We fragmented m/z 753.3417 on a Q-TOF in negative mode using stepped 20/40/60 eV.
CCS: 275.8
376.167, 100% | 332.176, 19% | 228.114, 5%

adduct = [2M-H]-
formula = C22H23N3O3
precursor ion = C44H45N6O6-
fragments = 376.167 C22H22N3O3-, 332.176 C21H22N3O-, 228.114 C13H14N3O-
smiles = Cc1cc(C)n(Cc2cccc(C(=O)NC(Cc3ccccc3)C(=O)O)c2)n1
